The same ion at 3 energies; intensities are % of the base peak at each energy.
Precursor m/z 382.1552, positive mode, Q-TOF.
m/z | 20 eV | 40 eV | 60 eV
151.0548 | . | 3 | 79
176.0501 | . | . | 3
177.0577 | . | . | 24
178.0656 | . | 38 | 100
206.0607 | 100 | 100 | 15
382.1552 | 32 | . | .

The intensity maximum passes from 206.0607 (C14H8NO+) at low energy to 178.0656 (C13H8N+) at high energy.
Question: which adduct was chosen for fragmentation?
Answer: [M+H]+
Question: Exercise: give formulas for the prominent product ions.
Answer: 206.0607 C14H8NO+; 178.0656 C13H8N+; 177.0577 C13H7N+; 151.0548 C12H7+
Question: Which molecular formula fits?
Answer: C24H19N3O2
Question: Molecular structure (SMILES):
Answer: N#Cc1ccccc1-c1ccccc1C(=O)Nc1ccc(N2CCCC2=O)cc1
Question: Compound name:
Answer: 2'-cyano-N-[4-(2-oxopyrrolidin-1-yl)phenyl]-[1,1'-biphenyl]-2-carboxamide
